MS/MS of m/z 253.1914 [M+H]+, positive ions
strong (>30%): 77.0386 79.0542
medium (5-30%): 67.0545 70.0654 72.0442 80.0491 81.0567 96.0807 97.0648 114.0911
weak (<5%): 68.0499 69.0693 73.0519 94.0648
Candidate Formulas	C14H24N2O2 (+1.4 ppm), C11H25FN2O3 (-3.2 ppm), C9H25ClN6 (+4.8 ppm); 5 CHNOPSFCl formulas within 10 ppm
Formula	C14H24N2O2
Smiles	O=C(NC1CCCCCC1)NC1CC2CCC1O2
Instrument	Bruker timsTOF Pro 2
Collision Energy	60 eV
Ccs	162.9
